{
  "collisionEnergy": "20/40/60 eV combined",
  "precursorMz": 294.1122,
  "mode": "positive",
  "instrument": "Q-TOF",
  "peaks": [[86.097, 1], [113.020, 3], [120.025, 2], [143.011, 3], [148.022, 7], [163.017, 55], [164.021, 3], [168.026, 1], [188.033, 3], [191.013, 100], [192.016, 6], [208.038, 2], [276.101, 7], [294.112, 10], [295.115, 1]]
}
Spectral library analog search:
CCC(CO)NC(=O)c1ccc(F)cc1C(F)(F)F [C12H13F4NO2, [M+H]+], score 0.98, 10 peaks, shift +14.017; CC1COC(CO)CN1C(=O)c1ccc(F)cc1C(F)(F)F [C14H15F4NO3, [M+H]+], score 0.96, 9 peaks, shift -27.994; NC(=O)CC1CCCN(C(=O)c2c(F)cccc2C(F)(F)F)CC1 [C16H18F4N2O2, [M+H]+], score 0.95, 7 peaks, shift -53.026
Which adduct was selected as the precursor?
[M+H]+
Candidate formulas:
C11H15N7OS (-3.3 ppm), C13H15F4NO2 (+3.5 ppm), C7H17F2N3O7 (+5.0 ppm), C12H17F2NO5 (-8.7 ppm); 35 CHNOPSFCl formulas within 10 ppm
Molecular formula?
C13H15F4NO2
Key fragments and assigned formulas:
276.101 C13H14F4NO+
Annotated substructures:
amide; alcohol; benzene ring; trifluoromethyl; aryl fluoride
Identity:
4-fluoro-N-[(2S)-1-hydroxy-3-methylbutan-2-yl]-2-(trifluoromethyl)benzamide
Write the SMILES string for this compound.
CC(C)C(CO)NC(=O)c1ccc(F)cc1C(F)(F)F
